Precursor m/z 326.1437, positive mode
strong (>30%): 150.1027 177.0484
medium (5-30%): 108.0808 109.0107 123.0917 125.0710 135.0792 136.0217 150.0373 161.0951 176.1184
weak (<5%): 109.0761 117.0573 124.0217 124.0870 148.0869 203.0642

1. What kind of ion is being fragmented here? [M+H]+
2. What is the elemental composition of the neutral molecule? C17H19N5S
3. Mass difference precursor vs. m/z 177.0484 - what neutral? C8H11N3
4. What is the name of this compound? 2-[4-(5-ethylpyrimidin-2-yl)piperazin-1-yl]-1,3-benzothiazole
5. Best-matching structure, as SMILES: CCc1cnc(N2CCN(c3nc4ccccc4s3)CC2)nc1
6. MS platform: Orbitrap ID-X
7. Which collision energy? NCE 60
